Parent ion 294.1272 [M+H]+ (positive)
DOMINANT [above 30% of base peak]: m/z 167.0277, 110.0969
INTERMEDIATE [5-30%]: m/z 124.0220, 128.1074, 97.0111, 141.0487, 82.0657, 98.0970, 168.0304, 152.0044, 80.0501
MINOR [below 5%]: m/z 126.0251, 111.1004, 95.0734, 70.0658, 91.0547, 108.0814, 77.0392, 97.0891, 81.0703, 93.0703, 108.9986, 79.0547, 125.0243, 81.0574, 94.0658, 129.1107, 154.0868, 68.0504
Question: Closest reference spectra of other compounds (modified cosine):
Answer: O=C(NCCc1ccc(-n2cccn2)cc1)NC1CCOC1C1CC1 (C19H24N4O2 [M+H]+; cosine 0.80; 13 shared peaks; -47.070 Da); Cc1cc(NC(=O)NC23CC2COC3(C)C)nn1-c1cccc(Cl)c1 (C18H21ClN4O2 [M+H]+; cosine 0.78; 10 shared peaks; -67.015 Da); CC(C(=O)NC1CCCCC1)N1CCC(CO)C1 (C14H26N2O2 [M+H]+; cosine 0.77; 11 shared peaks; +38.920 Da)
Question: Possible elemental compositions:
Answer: C14H19N3O2S (+0.4 ppm), C13H24ClNO2S (-5.8 ppm), C11H21Cl2N5 (+8.6 ppm); 28 CHNOPSFCl formulas within 10 ppm
Question: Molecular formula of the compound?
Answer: C14H19N3O2S
Question: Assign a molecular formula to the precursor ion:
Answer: C14H20N3O2S+
Question: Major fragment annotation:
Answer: 167.0277 C7H7N2OS+; 124.0220 C6H6NS+; 110.0969 C7H12N+
Question: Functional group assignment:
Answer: alcohol; urea; thioether; pyridine; piperidine
Question: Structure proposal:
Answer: CSc1ccc(NC(=O)N2CCCC3CC32CO)nc1
Question: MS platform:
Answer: Bruker timsTOF Pro 2
Question: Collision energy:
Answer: 40 eV
Question: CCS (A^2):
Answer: 168.3
